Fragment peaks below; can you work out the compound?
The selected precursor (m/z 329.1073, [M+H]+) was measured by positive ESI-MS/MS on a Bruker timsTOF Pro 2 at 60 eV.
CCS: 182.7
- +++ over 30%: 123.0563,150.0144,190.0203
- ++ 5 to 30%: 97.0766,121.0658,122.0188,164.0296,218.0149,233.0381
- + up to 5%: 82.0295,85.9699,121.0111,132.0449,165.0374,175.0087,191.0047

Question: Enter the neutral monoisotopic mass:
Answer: 328.0994
Question: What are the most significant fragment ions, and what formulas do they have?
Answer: 233.0381 C11H9N2O2S+; 218.0149 C10H6N2O2S+; 190.0203 C9H6N2OS+; 175.0087 C7H3N4S+; 123.0563 C6H7N2O+; 97.0766 C5H9N2+
Question: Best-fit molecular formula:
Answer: C16H16N4O2S
Question: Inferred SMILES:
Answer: COc1ccc(-c2csc(NC(=O)c3cc(C)nn3C)n2)cc1
